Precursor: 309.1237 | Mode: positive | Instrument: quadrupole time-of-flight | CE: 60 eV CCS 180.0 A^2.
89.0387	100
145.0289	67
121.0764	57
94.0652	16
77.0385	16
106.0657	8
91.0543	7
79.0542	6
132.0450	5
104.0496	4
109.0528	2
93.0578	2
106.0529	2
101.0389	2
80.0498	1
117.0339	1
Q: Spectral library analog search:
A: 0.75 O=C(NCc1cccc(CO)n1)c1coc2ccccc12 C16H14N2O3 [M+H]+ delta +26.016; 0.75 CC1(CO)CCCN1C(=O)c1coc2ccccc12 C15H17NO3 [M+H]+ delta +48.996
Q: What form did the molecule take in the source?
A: [M+H]+
Q: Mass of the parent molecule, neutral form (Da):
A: 308.1161
Q: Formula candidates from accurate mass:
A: C11H21F4O3P (-0.1 ppm), C18H16N2O3 (+1.1 ppm), C11H21N2O6P (+8.8 ppm), C13H22F2N2S2 (-9.2 ppm); 44 CHNOPSFCl formulas within 10 ppm
Q: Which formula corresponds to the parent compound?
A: C18H16N2O3
Q: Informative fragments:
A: 77.0385 = phenyl
Q: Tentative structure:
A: CC(=O)Nc1ccc(NC(=O)c2cc3ccccc3o2)cc1C
